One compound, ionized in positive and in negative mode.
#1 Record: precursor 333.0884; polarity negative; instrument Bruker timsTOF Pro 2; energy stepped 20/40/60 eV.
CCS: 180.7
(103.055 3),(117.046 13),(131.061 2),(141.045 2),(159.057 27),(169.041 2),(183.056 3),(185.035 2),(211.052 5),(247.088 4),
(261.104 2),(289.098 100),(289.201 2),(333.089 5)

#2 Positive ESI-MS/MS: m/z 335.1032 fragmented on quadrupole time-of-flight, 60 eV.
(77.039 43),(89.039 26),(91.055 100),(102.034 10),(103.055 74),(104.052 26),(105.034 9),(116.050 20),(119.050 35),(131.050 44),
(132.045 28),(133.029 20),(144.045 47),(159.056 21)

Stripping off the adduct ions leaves 334.0957 from 333.0884 as [M-H]-; 334.0959 from 335.1032 as [M+H]+.
Give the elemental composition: C19H14N2O4. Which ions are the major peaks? from the [M-H]- precursor, 289.098 C18H13N2O2-, 211.052 C12H7N2O2-, 183.056 C11H7N2O-, 159.057 C9H7N2O-. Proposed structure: O=C1OC(C(=O)Nc2cccc(-c3ncco3)c2)Cc2ccccc21.
